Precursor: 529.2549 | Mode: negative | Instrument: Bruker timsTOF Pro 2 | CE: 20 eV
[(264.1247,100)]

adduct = [2M-H]-
formula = C14H19NO4
fragments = 264.1247 C14H18NO4-
groups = carboxylic acid; amide; pyrrolidine
smiles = O=C(O)C1CC2CCC1N2C(=O)C1CC2CCC1O2
